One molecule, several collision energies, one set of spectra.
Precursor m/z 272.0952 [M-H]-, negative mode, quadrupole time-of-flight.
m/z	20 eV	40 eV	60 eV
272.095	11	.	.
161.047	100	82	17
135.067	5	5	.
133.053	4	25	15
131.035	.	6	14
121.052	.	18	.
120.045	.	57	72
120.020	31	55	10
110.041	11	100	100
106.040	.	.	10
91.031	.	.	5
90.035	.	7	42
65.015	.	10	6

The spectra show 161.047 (C7H5N4O-) as the strongest signal at low energy, with 110.041 (C6H5FN-) taking its place at high energy.
{"formula": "C13H12FN5O", "smiles": "Cc1nn(CC(=O)Nc2cccc(F)c2)c(N)c1C#N"}
